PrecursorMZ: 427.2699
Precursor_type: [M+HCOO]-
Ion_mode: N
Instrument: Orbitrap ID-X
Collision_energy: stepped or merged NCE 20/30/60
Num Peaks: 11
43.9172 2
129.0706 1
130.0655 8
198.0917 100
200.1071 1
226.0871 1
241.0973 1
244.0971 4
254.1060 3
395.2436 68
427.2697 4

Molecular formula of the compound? C23H34N4O. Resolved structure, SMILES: c1(C)cc(-c2cc(C(=O)NCCCN3CCN(CC)CC3)c(C)[nH]2)ccc1C. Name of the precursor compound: 5-(3,4-dimethylphenyl)-N-[3-(4-ethylpiperazin-1-yl)propyl]-2-methyl-1H-pyrrole-3-carboxamide.
